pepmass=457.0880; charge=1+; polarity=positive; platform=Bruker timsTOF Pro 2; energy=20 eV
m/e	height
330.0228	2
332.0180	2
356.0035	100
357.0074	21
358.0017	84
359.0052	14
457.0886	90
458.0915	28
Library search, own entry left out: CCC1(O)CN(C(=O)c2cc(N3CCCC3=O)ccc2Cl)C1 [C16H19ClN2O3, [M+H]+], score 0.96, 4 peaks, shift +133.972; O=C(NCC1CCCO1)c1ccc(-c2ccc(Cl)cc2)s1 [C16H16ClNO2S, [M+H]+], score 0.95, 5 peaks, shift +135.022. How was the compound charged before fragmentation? [M+H]+. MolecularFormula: C21H21BrN4O3. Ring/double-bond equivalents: 13. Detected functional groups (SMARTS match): amide; aniline nitrogen; benzene ring; pyridine; pyrimidine; aryl bromide. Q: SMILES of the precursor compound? O=C(NCC1CCCO1)c1ccccc1NCc1cc(=O)n2cc(Br)ccc2n1.
